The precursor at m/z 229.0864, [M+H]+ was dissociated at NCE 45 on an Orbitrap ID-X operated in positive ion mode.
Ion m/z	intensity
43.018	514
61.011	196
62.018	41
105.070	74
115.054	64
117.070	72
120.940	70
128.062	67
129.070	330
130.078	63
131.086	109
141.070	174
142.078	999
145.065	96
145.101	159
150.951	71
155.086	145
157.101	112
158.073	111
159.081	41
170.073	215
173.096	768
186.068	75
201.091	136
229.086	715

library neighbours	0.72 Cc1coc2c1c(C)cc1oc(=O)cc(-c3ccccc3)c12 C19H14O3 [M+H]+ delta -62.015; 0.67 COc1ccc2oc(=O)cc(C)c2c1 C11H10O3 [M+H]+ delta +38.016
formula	C14H12O3
fragments	201.091 C13H13O2+, 186.068 C12H10O2+, 170.073 C12H10O+
neutral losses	CO (carbon monoxide) to 201.091
class	Furanocoumarins
smiles	Cc1cc2cc3c(C)cc(=O)oc3c(C)c2o1
name	trioxsalen
reported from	Apium graveolens
